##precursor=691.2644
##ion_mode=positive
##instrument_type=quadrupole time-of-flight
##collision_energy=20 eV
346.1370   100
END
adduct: [2M+H]+
formula: C18H17F2N3O2
